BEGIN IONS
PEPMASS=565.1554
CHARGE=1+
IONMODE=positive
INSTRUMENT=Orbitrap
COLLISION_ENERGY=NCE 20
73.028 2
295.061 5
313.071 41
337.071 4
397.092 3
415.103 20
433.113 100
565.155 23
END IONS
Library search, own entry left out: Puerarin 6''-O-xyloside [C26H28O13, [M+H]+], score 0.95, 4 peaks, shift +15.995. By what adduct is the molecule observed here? [M+H]+. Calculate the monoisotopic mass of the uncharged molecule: 564.1479. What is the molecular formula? C26H28O14. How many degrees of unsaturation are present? 13. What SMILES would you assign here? c12c(O)cc(O)c(C3OC(CO)C(O)C(OC4OCC(O)C(O)C4O)C3O)c1occ(-c1ccc(O)cc1)c2=O.
